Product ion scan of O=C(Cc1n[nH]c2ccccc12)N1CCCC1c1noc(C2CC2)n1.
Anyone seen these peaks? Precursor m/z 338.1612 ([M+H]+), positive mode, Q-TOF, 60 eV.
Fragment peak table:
- abundant, >30%: 131.0608 [C8H7N2+]; 70.0661 [C4H8N+]
- less abundant, 5-30%: 104.0500; 77.0394 [C6H5+]
- low abundance, <5%: 103.0544; 159.0559 [C9H7N2O+]
Ion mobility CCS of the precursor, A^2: 182.9
